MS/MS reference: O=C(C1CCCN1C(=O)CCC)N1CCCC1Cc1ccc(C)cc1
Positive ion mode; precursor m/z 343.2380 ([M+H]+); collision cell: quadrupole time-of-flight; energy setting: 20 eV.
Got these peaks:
70.067 0.105 / 140.108 1.000 / 168.103 0.841 / 176.144 0.169 / 273.197 0.046
